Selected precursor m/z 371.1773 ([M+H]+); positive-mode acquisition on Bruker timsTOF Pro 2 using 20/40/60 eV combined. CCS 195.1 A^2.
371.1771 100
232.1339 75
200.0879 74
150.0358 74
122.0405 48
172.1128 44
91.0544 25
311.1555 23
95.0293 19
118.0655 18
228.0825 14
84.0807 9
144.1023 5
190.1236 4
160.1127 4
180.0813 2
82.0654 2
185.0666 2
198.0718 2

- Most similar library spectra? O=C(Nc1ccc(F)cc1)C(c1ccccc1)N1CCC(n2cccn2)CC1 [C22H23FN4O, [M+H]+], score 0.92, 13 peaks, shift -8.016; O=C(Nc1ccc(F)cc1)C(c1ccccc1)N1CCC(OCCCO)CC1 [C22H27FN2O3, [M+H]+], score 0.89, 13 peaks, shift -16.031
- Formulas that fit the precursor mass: C23H27ClO2 (+0.2 ppm), C21H23FN2O3 (+2.0 ppm), C14H26N8S2 (-5.8 ppm), C20H31ClO2S (-8.9 ppm), C18H25ClF2N4 (-9.6 ppm); 75 CHNOPSFCl formulas within 10 ppm
- What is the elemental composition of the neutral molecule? C21H23FN2O3
- What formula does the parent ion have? C21H24FN2O3+
- Assign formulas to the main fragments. 311.1555 C19H20FN2O+; 228.0825 C14H11FNO+; 200.0879 C13H11FN+; 150.0358 C8H5FNO+; 122.0405 C7H5FN+; 118.0655 C8H8N+; 95.0293 C6H4F+; 91.0544 C7H7+
- Anything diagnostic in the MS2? 91.0544 = benzyl/tropylium; 84.0807 = tetrahydropyridinium (piperidine type)
- What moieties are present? ester, amide, tertiary amine, benzene ring, piperidine, aryl fluoride
- Structure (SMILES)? CC(=O)OC1CCN(C(C(=O)Nc2ccc(F)cc2)c2ccccc2)CC1
- Any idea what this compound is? 1-{[(4-fluorophenyl)carbamoyl](phenyl)methyl}piperidin-4-yl acetate
